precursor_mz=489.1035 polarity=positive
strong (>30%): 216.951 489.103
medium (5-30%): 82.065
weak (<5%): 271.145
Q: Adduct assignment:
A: [M+H]+
Q: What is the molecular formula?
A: C23H25IN2O2
Q: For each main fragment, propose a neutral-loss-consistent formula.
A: 271.145 C16H19N2O2+, 216.951 C7H6I+, 82.065 C5H8N+
Q: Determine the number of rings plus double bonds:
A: 12
Q: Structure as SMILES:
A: O=C1CCC(c2ccccc2)(C2CCN(Cc3ccc(I)cc3)CC2)C(=O)N1
Q: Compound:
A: mAChR-IN-1
Q: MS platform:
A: Orbitrap ID-X
Q: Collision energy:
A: NCE 20%
